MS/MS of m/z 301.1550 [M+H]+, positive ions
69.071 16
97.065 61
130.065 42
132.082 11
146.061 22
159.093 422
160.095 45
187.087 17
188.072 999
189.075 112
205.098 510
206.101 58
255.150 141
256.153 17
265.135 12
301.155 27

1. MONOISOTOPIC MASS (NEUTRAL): 300.1474
2. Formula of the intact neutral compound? C17H20N2O3
3. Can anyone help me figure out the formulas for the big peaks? 255.150 C16H19N2O+; 205.098 C11H13N2O2+; 188.072 C11H10NO2+; 159.093 C10H11N2+; 130.065 C9H8N+; 97.065 C6H9O+
4. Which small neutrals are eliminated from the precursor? CH2O2 (formic acid (or H2O + CO)) to 255.150
5. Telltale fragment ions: 159.093 = tryptophan immonium, 130.065 = indolylmethyl (quinolinium)
6. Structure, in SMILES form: O=C(NC(Cc1c[nH]c2ccccc12)C(=O)O)C1CCCC1
7. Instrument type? Bruker timsTOF Pro 2
8. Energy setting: 20 eV
9. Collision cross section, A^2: 168.0
